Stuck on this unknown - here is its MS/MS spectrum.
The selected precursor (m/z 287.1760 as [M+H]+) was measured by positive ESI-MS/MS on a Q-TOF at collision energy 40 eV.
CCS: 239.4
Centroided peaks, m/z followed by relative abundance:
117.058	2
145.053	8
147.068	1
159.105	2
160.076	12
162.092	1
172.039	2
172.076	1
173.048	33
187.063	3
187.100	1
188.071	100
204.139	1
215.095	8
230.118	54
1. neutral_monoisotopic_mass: 286.1681
2. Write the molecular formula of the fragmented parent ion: C17H23N2O2+
3. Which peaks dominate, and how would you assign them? 230.118 C14H16NO2+, 188.071 C11H10NO2+, 160.076 C10H10NO+
4. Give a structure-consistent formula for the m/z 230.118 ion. C14H16NO2+
5. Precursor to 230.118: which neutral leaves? C3H7N
6. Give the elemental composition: C17H22N2O2
7. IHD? 8
8. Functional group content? amide, methoxy, benzene ring, indole
9. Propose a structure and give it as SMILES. CCCn1c(C)c(C(=O)NC2CC2)c2cc(OC)ccc21
10. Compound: N-cyclopropyl-5-methoxy-2-methyl-1-propyl-1H-indole-3-carboxamide
